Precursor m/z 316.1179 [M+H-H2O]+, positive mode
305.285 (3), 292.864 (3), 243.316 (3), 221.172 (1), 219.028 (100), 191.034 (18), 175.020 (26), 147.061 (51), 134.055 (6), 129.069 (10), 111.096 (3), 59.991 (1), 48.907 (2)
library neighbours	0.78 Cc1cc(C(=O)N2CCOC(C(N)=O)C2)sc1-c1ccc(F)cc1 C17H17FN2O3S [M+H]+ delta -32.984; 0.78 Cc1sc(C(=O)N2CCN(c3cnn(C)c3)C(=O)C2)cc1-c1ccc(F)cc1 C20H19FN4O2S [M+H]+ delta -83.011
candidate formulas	C18H20FNO2S (+3.9 ppm), C11H20F4N3O2P (-5.2 ppm), C12H20ClF4N3O (-5.7 ppm); 58 CHNOPSFCl formulas within 10 ppm
formula	C18H20FNO2S
smiles	Cc1sc(C(=O)N(C)CC(O)C2CC2)cc1-c1ccc(F)cc1
name	N-(2-cyclopropyl-2-hydroxyethyl)-4-(4-fluorophenyl)-N,5-dimethylthiophene-2-carboxamide
instrument	Bruker timsTOF Pro 2
collision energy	40 eV
ccs	181.7
